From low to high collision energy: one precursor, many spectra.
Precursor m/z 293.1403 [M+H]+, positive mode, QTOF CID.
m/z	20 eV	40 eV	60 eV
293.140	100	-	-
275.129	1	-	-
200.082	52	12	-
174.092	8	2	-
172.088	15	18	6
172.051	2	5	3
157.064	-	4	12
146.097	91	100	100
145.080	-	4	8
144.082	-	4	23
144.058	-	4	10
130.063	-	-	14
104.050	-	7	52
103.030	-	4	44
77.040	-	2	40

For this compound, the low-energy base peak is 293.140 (C17H17N4O+) and the high-energy base peak is 146.097 (C10H12N+).
Question: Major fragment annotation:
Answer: 200.082 C11H10N3O+, 172.088 C10H10N3+, 157.064 C11H9O+, 146.097 C10H12N+, 144.082 C10H10N+, 104.050 C7H6N+, 103.030 C6H3N2+, 77.040 C6H5+
Question: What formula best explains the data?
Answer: C17H16N4O
Question: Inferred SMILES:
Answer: N#Cc1cccnc1NC1CCCN(c2ccccc2)C1=O
